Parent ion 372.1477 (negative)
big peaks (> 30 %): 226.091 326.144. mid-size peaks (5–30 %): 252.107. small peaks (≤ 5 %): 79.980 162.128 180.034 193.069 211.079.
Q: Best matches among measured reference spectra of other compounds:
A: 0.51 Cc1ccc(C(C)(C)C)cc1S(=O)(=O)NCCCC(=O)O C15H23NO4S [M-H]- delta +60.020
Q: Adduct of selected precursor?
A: [M+HCOO]-
Q: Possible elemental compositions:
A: C9H22FN7O3S (+1.9 ppm), C16H25NO4S (-2.8 ppm), C20H17N5 (+3.4 ppm); 34 CHNOPSFCl formulas within 10 ppm
Q: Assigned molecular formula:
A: C16H25NO4S
Q: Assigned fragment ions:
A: 326.144 C16H24NO4S-, 252.107 C13H18NO2S-, 226.091 C11H16NO2S-
Q: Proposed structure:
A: Cc1ccc(C(C)(C)C)cc1S(=O)(=O)NC1CC(O)C(O)C1
Q: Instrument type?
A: Bruker timsTOF Pro 2
Q: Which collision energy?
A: 20/40/60 eV combined
Q: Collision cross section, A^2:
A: 186.4
